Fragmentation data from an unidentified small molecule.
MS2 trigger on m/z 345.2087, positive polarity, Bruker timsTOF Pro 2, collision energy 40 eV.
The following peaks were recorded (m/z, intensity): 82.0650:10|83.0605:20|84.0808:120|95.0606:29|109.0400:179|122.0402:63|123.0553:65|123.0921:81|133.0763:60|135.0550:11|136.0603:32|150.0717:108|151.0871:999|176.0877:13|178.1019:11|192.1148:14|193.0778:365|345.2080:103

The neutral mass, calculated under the [M+H]+ assumption, is 345.2087 - 1.0073 = 344.2014 Da.
Mass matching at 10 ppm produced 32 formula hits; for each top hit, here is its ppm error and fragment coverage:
C19H25FN4O +0.5 ppm, 98%
C17H30FN2O2P -4.3 ppm, 98%
C14H28N6O2S +5.7 ppm, 82%
Fragment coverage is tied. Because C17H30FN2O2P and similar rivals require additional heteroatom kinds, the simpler C19H25FN4O is chosen (+0.5 ppm; RDBE 9).
So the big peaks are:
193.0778 C10H10FN2O+, loss of C9H16N2
151.0871 C8H11N2O+, loss of C11H15FN2
150.0717 C9H9FN+, loss of C10H17N3O
133.0763 C8H9N2+, loss of C11H17FN2O
123.0921 C7H11N2+, loss of C12H15FN2O
123.0553 C6H7N2O+, loss of C13H19FN2
122.0402 C7H5FN+, loss of C12H21N3O
109.0400 C5H5N2O+, loss of C14H21FN2
84.0808 C5H10N+, loss of C14H16FN3O; tetrahydropyridinium (piperidine type)
With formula C19H25FN4O, the structure that explains the spectrum is C1CC(Nc2ccccc2F)CCN1C(=O)c1c(C)n[nH]c1C(C)C.
